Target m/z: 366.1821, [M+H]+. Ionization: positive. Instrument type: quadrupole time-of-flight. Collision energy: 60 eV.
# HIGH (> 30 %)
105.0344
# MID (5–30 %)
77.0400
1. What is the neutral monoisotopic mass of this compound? 365.1739
2. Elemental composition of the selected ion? C21H24N3O3+
3. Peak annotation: 105.0344 C7H5O+; 77.0400 C6H5+
4. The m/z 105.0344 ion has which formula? C7H5O+
5. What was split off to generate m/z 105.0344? C14H19N3O2
6. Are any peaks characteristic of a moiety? 105.0344 = benzoyl; 77.0400 = phenyl
7. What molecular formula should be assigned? C21H23N3O3
8. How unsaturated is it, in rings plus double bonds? 12
9. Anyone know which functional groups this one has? amide, benzene ring, pyrrolidine
10. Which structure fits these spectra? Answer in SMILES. O=C(NCCNC(=O)C1CCCN1C(=O)c1ccccc1)c1ccccc1
